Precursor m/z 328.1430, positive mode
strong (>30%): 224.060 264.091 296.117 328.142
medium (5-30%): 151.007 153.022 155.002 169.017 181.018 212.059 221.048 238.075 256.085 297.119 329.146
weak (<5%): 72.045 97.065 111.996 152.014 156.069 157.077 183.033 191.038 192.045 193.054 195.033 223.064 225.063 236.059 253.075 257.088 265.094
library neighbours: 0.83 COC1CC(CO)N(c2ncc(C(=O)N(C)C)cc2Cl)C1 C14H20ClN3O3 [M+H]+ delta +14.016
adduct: [M+H]+
formula: C15H22ClN3O3
groups: amide, methoxy, pyridine, pyrrolidine, aryl chloride
smiles: COCC1CC(OC)CN1c1ncc(C(=O)N(C)C)cc1Cl
instrument: Bruker timsTOF Pro 2
collision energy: 20/40/60 eV combined
ccs: 176.7
